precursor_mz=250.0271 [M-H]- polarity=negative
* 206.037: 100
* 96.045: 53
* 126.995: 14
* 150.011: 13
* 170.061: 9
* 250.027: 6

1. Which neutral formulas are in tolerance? C10H6FN3O4 (+0.6 ppm), C10H12ClF2NS (-1.3 ppm), C12H10ClNO3 (-2.2 ppm); 11 CHNOPSFCl formulas within 5 ppm
2. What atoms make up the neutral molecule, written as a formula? C12H10ClNO3
3. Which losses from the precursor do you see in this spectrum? CO2 (carbon dioxide) to 206.037
4. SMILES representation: Clc1ccccc1-c1noc(CC)c1C(=O)O
5. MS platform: Orbitrap ID-X
6. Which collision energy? NCE 15/20/60 merged
